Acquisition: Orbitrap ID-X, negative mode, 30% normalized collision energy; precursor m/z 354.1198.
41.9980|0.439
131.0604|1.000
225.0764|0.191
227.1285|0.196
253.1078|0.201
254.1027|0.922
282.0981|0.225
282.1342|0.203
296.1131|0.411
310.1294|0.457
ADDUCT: [M-H]-
NEUTRAL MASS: 355.1281
FORMULA: C17H17N5O4
FRAGMENTS: 310.1294 C16H16N5O2-; 254.1027 C13H12N5O-; 41.9980 CNO-
DIAGNOSTIC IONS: 41.9980 = cyanate
CLASS: Organic nitrogen compounds > Organonitrogen compounds > Amines
SMILES: Cc1ccccc1N1CCn2c1nc1c2c(=O)n(CC(=O)O)c(=O)n1C
